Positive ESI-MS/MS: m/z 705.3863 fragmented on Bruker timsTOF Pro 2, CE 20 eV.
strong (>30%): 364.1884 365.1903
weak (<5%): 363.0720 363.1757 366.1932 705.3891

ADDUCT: [2M+Na]+
FORMULA: C21H27NO3
PRECURSOR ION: C42H54N2NaO6+
